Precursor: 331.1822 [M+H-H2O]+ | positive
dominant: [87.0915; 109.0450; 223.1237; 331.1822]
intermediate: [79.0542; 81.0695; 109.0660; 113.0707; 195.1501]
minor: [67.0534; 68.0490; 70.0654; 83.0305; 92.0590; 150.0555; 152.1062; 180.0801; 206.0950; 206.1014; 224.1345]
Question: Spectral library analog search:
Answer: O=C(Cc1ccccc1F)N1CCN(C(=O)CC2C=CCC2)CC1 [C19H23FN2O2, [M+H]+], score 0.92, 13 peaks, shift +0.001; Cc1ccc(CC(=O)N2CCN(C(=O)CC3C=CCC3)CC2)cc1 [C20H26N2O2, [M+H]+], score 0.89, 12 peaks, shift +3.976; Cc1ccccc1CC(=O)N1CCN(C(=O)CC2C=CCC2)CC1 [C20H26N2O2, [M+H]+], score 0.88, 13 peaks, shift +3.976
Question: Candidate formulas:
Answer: C19H25FN2O3 (+1.6 ppm), C9H23F3N8O3 (+2.8 ppm), C15H29F4O2P (+3.9 ppm), C16H26F6O (-9.5 ppm); 41 CHNOPSFCl formulas within 10 ppm
Question: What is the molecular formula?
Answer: C19H25FN2O3
Question: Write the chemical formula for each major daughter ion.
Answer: 223.1237 C12H16FN2O+, 109.0450 C7H6F+, 87.0915 C4H11N2+
Question: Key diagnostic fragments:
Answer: 109.0450 = fluorobenzyl
Question: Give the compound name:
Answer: 1-{4-[2-(3-fluorophenyl)acetyl]piperazin-1-yl}-2-(1-hydroxycyclopentyl)ethan-1-one
Question: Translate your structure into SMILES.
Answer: O=C(Cc1cccc(F)c1)N1CCN(C(=O)CC2(O)CCCC2)CC1
Question: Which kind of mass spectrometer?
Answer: Bruker timsTOF Pro 2
Question: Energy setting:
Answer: 20/40/60 eV combined
Question: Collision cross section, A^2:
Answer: 181.4
